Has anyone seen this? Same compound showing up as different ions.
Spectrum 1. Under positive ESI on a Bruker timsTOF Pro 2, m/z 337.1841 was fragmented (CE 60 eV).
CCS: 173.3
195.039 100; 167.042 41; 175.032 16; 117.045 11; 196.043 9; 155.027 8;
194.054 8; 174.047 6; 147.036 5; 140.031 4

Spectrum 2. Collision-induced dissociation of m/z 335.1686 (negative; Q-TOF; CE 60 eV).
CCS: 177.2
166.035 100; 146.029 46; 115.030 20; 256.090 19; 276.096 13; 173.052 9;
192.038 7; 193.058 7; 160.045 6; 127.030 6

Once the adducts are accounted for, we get 336.1768 from 337.1841 as [M+H]+; 336.1759 from 335.1686 as [M-H]-.
Q: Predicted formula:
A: C17H22F2N4O
Q: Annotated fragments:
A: from the [M-H]- precursor, 276.096 C14H12F2N3O-, 256.090 C14H11FN3O-, 166.035 C8H4F2N2-, 146.029 C8H3FN2-, 115.030 C7H3N2-
Q: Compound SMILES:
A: CN(C)CC1CCCCN1C(=O)c1cccc2[nH]c(C(F)F)nc12
